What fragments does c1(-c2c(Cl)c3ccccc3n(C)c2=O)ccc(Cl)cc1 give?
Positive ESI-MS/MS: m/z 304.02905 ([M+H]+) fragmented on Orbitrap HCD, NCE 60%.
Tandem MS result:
- strong [30-100%]: 268.05225; 253.02858; 233.08334
- medium [5-30%]: 304.02893; 241.06500; 240.05711; 205.08835; 204.08048
